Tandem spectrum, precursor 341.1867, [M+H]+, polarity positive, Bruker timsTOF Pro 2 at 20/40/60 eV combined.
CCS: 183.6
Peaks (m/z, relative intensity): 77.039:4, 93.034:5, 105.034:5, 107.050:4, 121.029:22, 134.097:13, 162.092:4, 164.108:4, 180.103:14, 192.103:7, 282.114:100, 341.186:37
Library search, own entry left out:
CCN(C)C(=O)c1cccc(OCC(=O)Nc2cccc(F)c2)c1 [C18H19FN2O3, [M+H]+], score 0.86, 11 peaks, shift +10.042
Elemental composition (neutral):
C20H24N2O3
Which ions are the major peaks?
282.114 C17H16NO3+, 192.103 C11H14NO2+, 180.103 C10H14NO2+, 134.097 C9H12N+, 121.029 C7H5O2+
RDBE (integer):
10
List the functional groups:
amide; benzene ring
Proposed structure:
CCN(C)C(=O)c1cccc(OCC(=O)Nc2cc(C)cc(C)c2)c1
Give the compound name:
3-{[(3,5-dimethylphenyl)carbamoyl]methoxy}-N-ethyl-N-methylbenzamide
